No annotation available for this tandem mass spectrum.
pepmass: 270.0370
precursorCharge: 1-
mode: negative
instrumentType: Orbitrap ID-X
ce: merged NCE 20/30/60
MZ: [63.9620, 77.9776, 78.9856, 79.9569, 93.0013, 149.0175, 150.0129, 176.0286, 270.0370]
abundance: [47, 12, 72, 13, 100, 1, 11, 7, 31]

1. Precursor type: [M-H]-
2. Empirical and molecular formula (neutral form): C10H13N3O2S2
3. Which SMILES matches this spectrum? CC(CS(C)(=O)=O)Nc1ncnc2ccsc12
